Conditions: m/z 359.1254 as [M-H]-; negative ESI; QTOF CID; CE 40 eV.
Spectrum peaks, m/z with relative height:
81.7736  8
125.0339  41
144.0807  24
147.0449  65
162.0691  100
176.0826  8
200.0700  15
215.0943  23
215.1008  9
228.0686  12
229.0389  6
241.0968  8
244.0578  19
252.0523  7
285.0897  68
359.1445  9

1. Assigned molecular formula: C18H20N2O6
2. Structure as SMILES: COc1cc2c(cc1OC)C(CC(=O)O)N(C(=O)c1cc(C)no1)CC2
